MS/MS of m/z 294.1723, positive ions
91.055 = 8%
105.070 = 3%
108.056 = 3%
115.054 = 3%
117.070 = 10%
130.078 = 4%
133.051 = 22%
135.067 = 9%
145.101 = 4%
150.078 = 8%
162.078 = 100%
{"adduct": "[M+H]+", "candidate_formulas": "C17H19N5 (+3.3 ppm), C13H27NO4S (-3.6 ppm), C11H21F2N5O2 (-4.5 ppm), C9H23N7O2S (+5.6 ppm), C14H25F2NOS (+8.6 ppm); 15 CHNOPSFCl formulas within 10 ppm", "formula": "C17H19N5", "rdbe": "11", "smiles": "Cn1cnc2c(NCCC3(c4ccccc4)CC3)ncnc21", "instrument": "Bruker timsTOF Pro 2", "collision_energy": "40 eV", "ccs": "166.7"}
